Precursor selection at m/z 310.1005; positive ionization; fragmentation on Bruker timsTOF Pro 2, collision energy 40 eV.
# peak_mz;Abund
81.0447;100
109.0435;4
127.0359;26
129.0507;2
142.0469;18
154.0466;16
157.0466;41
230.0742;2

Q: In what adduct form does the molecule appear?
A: [M+H]+
Q: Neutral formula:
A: C14H13F2N3O3
Q: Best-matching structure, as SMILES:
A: COC(=O)C(NC(=O)Cn1cccn1)c1cc(F)ccc1F
